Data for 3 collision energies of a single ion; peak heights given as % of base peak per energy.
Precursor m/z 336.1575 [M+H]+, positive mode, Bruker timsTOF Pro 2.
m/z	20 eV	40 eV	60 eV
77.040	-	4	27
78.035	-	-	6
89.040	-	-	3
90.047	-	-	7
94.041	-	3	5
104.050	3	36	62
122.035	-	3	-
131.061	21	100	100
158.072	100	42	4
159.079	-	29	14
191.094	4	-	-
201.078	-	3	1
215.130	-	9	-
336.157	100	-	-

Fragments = 159.079 C11H11O+; 158.072 C9H8N3+; 77.040 C6H5+
Formula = C17H17N7O
Name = 3-amino-N-cyclopropyl-N-{[4-(1H-1,2,4-triazol-1-yl)phenyl]methyl}pyrazine-2-carboxamide
Smiles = Nc1nccnc1C(=O)N(Cc1ccc(-n2cncn2)cc1)C1CC1
